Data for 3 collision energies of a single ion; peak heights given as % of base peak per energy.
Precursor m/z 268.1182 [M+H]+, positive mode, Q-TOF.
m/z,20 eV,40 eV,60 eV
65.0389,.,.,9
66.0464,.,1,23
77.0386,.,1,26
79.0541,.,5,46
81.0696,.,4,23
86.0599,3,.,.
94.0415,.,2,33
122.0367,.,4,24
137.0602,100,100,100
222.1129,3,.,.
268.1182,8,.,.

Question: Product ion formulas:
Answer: 137.0602 C8H9O2+; 122.0367 C7H6O2+; 94.0415 C6H6O+; 81.0696 C6H9+; 79.0541 C6H7+; 77.0386 C6H5+; 66.0464 C5H6+
Question: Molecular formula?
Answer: C13H17NO5
Question: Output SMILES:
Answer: CCc1cc(C)c(C(=O)N2CCOC(C(=O)O)C2)o1
